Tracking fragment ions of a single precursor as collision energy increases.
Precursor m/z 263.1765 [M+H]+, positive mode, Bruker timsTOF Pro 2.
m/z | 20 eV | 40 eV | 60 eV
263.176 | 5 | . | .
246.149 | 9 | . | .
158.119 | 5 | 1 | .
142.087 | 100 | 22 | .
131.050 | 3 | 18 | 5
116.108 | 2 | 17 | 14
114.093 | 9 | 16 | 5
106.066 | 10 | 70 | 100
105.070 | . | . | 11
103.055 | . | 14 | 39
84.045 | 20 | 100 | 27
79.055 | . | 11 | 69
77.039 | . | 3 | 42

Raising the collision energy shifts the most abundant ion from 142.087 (C7H12NO2+) to 106.066 (C7H8N+).
1. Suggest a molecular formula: C15H22N2O2
2. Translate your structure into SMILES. CC1CN(C(=O)CC(N)c2ccccc2)C(C)CO1
3. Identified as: 3-amino-1-(2,5-dimethylmorpholin-4-yl)-3-phenylpropan-1-one
